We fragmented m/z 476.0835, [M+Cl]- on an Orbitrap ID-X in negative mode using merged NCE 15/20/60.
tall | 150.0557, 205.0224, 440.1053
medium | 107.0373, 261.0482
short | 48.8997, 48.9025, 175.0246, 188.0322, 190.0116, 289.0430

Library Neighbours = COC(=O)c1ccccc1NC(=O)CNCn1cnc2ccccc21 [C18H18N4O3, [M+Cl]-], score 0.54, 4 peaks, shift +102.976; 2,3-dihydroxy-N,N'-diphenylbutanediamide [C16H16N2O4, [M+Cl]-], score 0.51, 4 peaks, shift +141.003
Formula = C19H18F3N3O6
Fragments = 440.1053 C19H17F3N3O6-; 150.0557 C8H8NO2-
Class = Benzenoids > Benzene and substituted derivatives > Anilides
Smiles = CC(=O)Nc1ccc(OCC(C)(O)C(=O)Nc2ccc([N+](=O)[O-])c(C(F)(F)F)c2)cc1
Name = Andarine
